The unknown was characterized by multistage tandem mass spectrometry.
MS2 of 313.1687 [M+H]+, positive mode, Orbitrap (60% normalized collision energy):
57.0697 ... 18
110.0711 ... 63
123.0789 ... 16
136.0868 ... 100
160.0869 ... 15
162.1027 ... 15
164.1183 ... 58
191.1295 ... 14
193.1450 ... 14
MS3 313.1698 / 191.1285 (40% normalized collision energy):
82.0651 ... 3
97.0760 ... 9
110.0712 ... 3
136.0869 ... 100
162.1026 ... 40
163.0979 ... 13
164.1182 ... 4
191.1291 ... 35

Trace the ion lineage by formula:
C14H25N4O2S+, minus C4H10O2S gives C10H15N4+
Formula: C14H24N4O2S
Smiles: CC(C)CS(=O)(=O)N1CCCC(c2nnc3n2CCC3)C1
